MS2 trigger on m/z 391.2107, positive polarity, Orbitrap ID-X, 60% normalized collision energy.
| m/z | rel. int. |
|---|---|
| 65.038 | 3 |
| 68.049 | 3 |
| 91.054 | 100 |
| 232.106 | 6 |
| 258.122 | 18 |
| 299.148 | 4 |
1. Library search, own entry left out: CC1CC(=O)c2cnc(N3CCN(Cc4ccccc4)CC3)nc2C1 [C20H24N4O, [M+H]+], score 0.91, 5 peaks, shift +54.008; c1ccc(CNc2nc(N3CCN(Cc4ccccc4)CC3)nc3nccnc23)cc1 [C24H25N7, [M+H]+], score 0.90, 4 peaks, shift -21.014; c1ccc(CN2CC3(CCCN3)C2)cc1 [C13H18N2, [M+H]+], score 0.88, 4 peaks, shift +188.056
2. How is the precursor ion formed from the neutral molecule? [M+H]+
3. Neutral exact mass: 390.2031
4. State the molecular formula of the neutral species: C21H25F3N4
5. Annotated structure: FC(F)(F)c1nc(N2CCN(Cc3ccccc3)CC2)nc2c1CCCCC2
